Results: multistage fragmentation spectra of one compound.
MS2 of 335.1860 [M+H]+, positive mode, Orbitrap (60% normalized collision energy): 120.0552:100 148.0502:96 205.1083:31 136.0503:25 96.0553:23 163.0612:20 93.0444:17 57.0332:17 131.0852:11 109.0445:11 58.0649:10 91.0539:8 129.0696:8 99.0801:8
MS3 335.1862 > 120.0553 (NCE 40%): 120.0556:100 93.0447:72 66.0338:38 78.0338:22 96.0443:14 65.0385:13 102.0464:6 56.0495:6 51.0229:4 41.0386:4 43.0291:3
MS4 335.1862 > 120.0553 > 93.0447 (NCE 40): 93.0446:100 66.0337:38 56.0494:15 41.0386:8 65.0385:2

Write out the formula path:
C20H23N4O+ -(C14H17NO)-> C6H6N3+ -(CHN)-> C5H5N2+
Question: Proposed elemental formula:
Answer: C20H22N4O
Question: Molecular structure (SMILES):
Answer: CCCN(C(=O)c1ccc2nncn2c1)C1CCc2ccccc2C1
